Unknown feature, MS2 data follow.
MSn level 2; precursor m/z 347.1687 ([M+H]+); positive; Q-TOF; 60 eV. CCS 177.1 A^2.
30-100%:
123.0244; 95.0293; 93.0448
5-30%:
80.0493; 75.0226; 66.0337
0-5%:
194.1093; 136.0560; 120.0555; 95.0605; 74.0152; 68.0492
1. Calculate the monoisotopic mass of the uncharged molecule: 346.1605
2. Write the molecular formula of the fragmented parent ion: C18H21F2N4O+
3. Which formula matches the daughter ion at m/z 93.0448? C5H5N2+
4. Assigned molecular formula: C18H20F2N4O
5. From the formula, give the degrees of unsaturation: 10
6. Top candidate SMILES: CN(CC1CC(F)CN1Cc1cncnc1)C(=O)c1ccccc1F
